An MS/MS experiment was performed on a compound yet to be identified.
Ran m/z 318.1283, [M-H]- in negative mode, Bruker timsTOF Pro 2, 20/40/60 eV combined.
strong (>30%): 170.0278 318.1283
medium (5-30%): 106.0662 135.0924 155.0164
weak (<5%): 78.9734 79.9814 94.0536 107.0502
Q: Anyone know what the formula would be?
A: C16H21N3O2S
Q: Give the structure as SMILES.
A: Cc1ccc(S(=O)(=O)N2CCCCC2c2cc(C)n[nH]2)cc1
